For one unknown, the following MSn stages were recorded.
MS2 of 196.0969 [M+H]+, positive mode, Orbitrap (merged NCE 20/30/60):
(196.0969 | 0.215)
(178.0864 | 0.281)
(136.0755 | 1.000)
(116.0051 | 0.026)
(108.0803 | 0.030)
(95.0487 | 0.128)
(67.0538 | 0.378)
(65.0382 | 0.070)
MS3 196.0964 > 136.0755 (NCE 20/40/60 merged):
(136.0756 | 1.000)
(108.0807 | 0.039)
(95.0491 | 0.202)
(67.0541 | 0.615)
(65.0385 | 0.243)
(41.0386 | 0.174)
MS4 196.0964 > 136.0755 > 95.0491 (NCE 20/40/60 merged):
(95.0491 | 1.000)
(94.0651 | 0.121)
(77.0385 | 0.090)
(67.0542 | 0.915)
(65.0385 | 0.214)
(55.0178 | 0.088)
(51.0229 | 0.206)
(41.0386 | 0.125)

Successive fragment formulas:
C10H14NO3+ -(C2H4O2)-> C8H10NO+ -(C2H3N)-> C6H7O+
- Based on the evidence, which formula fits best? C10H13NO3
- Write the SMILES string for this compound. Cc1nc2c(o1)CCCC2CC(=O)O
- Identity: 2-(2-methyl-4,5,6,7-tetrahydro-1,3-benzoxazol-4-yl)acetic acid
